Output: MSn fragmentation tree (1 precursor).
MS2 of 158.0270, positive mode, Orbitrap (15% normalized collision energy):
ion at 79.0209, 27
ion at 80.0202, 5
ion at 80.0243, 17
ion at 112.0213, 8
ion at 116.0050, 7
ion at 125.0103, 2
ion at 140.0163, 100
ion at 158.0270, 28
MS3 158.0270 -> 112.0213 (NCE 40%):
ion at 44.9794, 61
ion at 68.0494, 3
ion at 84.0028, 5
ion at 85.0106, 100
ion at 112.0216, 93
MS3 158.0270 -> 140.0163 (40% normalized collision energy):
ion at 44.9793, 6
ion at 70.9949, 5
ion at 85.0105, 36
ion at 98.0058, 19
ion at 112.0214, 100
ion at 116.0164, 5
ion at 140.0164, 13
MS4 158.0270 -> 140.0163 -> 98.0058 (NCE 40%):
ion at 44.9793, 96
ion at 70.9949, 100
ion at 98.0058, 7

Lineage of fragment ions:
C6H8NO2S+ -(CH2O2)-> C5H6NS+
C6H8NO2S+ -(H2O)-> C6H6NOS+ -(C2H2O)-> C4H4NS+
1. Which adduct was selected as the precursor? [M+H]+
2. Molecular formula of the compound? C6H7NO2S
3. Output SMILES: O=C(O)CCc1cscn1
